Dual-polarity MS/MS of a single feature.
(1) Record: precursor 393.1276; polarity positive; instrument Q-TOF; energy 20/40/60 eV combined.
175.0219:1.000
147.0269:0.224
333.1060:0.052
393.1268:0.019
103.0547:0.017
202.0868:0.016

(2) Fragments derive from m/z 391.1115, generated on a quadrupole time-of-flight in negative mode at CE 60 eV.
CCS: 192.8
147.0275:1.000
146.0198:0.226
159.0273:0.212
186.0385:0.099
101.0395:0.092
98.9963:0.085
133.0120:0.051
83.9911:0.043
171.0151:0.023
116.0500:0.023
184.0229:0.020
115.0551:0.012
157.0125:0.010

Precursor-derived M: 392.1203 from 393.1276 as [M+H]+, 392.1188 from 391.1115 as [M-H]-.
Elemental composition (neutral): C22H20N2O3S
Annotated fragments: from the [M+H]+ precursor, 333.1060 C20H17N2OS+, 175.0219 C10H7OS+, 147.0269 C9H7S+
In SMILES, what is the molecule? COC(=O)C(Cc1c[nH]c2ccccc12)NC(=O)c1sc2ccccc2c1C
